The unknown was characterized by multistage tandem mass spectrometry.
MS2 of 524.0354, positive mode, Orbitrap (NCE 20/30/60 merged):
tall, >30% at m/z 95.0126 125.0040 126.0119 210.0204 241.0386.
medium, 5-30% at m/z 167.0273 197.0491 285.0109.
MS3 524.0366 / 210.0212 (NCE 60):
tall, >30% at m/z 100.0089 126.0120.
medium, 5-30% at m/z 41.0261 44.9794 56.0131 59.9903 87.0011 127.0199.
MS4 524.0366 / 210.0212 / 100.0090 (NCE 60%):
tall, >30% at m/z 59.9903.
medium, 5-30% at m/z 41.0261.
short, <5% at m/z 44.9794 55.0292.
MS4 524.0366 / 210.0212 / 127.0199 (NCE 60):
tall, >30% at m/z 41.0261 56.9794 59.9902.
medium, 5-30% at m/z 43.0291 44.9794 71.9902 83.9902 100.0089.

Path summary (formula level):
C19H18N5O7S3+, minus C10H10N4O4S2 gives C9H8NO3S+
Question: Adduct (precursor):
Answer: [M+H]+
Question: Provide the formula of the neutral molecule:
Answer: C19H17N5O7S3
Question: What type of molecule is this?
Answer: Organoheterocyclic compounds > Lactams > Beta lactams
Question: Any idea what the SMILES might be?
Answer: c1(N)nc(C(=NOC)C(=O)NC2C(=O)N3C(C(=O)O)=C(CSC(=O)c4ccco4)CSC23)cs1
Question: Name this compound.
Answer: Ceftiofur
